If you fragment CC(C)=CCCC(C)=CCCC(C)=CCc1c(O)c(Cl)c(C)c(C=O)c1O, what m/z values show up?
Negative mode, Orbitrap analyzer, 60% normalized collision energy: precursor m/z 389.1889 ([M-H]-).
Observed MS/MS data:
• 251.0469	0.18 "C13H12ClO3-"
• 237.0314	0.07 "C12H10ClO3-"
• 235.0521	0.03 "C13H12ClO2-"
• 223.0159	0.03 "C11H8ClO3-"
• 216.0784	0.08 "C13H12O3-"
• 215.0706	0.30 "C13H11O3-"
• 209.0005	0.18
• 201.0551	1.00 "C12H9O3-"
• 199.0397	0.03 "C12H7O3-"
• 197.0005	0.69 "C9H6ClO3-"
• 187.0761	0.17 "C12H11O2-"
• 187.0397	0.12 "C11H7O3-"
• 181.0058	0.03 "C9H6ClO2-"
• 175.0398	0.04
• 174.0320	0.06
• 173.0606	0.16 "C11H9O2-"
• 172.0529	0.04 "C11H8O2-"
• 169.0061	0.06 "C8H6ClO2-"
• 159.0450	0.02
• 153.0112	0.02 "C8H6ClO-"
